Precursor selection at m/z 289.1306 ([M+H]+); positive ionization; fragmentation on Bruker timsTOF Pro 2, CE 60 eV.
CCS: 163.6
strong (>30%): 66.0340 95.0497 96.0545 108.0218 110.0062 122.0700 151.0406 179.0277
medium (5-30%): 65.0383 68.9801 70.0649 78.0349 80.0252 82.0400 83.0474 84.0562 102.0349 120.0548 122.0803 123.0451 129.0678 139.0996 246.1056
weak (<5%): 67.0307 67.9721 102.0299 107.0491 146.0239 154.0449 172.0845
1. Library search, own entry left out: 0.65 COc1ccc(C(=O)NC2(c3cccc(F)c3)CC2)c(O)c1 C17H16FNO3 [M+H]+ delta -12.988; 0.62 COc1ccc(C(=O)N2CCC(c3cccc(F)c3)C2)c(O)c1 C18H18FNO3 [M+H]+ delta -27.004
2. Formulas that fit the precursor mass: C13H24Cl2F2 (+3.5 ppm), C14H16N4O3 (+3.8 ppm), C10H20F3N2O2P (+6.5 ppm); 29 CHNOPSFCl formulas within 10 ppm
3. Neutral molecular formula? C14H16N4O3
4. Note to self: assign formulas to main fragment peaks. 151.0406 C8H7O3+, 123.0451 C7H7O2+, 122.0700 C6H8N3+, 96.0545 C4H6N3+, 95.0497 C6H7O+, 84.0562 C3H6N3+, 83.0474 C5H7O+, 66.0340 C4H4N+
5. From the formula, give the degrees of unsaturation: 9
6. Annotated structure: COc1ccc(C(=O)NC2CCc3ncnn3C2)c(O)c1
